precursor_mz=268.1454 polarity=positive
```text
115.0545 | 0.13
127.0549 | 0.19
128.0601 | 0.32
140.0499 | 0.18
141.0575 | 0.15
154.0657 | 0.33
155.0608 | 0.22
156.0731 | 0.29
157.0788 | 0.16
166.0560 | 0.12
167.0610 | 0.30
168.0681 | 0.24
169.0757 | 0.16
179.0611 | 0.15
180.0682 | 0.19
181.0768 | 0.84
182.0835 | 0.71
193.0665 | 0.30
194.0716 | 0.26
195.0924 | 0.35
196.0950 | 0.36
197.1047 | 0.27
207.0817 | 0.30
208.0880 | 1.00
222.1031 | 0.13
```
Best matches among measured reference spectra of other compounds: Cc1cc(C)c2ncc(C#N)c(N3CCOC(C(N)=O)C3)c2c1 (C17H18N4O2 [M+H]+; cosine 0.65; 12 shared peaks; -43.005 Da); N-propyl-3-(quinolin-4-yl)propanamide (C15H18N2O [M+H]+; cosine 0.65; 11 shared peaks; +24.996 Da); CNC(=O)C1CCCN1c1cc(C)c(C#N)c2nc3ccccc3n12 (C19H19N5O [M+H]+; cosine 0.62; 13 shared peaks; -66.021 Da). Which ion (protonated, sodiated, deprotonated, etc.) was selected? [M+H]+. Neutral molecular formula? C16H17N3O. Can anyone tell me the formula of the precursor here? C16H18N3O+. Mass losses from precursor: C4H9NO (morpholine) to 181.0768. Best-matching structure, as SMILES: Cc1cc(C)c2ncc(C#N)c(N3CCOCC3)c2c1. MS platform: Bruker timsTOF Pro 2. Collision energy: 60 eV. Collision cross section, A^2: 162.3.
